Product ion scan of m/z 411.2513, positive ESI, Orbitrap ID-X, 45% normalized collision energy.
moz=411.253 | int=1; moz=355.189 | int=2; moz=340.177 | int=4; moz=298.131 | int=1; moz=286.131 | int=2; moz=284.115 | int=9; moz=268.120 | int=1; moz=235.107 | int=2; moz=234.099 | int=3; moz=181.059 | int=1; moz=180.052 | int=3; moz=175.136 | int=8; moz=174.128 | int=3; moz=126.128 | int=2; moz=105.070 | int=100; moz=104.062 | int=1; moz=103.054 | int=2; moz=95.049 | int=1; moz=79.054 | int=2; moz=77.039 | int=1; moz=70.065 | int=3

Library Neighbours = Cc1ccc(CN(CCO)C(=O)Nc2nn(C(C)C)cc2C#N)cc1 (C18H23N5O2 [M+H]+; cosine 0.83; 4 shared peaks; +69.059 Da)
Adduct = [M+H]+
Candidate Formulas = C19H39FN2O2S2 (+0.8 ppm), C21H34F4O3 (-0.9 ppm), C22H30N6O2 (+2.4 ppm), C19H34ClF3N4 (+3.9 ppm); 32 CHNOPSFCl formulas within 5 ppm
Formula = C22H30N6O2
Fragments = 340.177 C18H22N5O2+, 284.115 C14H14N5O2+, 175.136 C12H17N+, 105.070 C8H9+
Neutral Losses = C4H9N (pyrrolidine) to 340.177
Name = Vesatolimod
Smiles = CCCCOc1nc(N)c2c(n1)N(Cc1cccc(CN3CCCC3)c1)CC(=O)N2
